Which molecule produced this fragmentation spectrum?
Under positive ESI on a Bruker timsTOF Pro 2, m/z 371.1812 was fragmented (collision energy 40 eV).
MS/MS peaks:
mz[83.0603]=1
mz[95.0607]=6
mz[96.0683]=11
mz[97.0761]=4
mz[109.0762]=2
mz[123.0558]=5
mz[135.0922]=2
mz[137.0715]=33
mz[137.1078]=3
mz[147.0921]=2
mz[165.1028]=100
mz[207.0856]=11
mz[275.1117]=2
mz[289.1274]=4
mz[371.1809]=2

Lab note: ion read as [M+H]+, so M = 371.1812 - 1.0073 = 370.1739 Da.
Elemental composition C16H21F3N6O (+2.8 ppm, RDBE 8), picked from 71 formulas within 10 ppm.
The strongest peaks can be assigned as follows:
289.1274 C12H16F3N4O+, loss of C4H6N2
207.0856 C7H10F3N4+, loss of C9H12N2O
165.1028 C9H13N2O+, loss of C7H9F3N4
137.0715 C7H9N2O+, loss of C9H13F3N4
123.0558 C6H7N2O+, loss of C10H15F3N4
97.0761 C5H9N2+, loss of C11H13F3N4O
95.0607 C5H7N2+, loss of C11H15F3N4O
Assign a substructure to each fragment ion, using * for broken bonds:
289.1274 *C1OCCCC1Nc1nc(N(C)C)cc(C(F)(F)F)n1
207.0856 *Nc1nc(N(C)C)cc(C(F)(F)F)n1
165.1028 *C1CCCOC1c1nccn1C
137.0715 *CCOC(*)c1nccn1C
Solution: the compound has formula C16H21F3N6O and SMILES CN(C)c1cc(C(F)(F)F)nc(NC2CCCOC2c2nccn2C)n1.
